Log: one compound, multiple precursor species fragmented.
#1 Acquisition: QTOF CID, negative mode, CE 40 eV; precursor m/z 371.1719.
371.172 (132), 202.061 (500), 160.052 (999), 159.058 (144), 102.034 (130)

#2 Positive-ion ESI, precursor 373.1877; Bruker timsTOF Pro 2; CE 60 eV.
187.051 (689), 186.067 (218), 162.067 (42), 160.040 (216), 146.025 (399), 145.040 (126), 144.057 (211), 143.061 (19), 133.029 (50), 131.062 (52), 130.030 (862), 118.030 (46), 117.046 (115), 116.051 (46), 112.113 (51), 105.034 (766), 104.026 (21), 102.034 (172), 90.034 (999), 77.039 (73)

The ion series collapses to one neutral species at 372.1792 from 371.1719 as [M-H]-, 372.1804 from 373.1877 as [M+H]+.
FORMULA	C19H24N4O4
FRAGMENTS	from the [M-H]- precursor, 202.061 C10H8N3O2-; 160.052 C8H6N3O-; 159.058 C9H7N2O-; 102.034 C7H4N-
SMILES	COC(=O)N1CCC(C(C)NC(=O)c2ccccc2-c2nnc(C)o2)CC1
